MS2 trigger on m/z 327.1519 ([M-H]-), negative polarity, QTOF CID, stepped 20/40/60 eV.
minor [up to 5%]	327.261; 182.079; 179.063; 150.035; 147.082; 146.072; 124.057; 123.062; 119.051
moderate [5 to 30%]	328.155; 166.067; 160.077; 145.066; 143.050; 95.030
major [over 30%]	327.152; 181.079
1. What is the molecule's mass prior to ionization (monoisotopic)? 328.1587
2. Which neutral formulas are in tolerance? C14H24F4N2S (-1.4 ppm), C19H21FN2O2 (+1.4 ppm), C12H18F2N8O (+6.1 ppm), C17H20F4N2 (+8.9 ppm); 41 CHNOPSFCl formulas within 10 ppm
3. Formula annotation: C19H21FN2O2
4. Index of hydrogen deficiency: 10
5. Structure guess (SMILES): O=C(CNC1CCCc2c(O)cccc21)NCc1ccc(F)cc1
6. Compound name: N-[(4-fluorophenyl)methyl]-2-[(5-hydroxy-1,2,3,4-tetrahydronaphthalen-1-yl)amino]acetamide
